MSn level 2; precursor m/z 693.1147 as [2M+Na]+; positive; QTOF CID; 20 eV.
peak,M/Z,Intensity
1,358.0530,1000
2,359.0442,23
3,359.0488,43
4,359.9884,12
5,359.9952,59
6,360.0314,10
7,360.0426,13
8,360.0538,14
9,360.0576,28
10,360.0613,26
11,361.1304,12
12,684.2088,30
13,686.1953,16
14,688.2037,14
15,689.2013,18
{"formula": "C16H14FNO4S"}
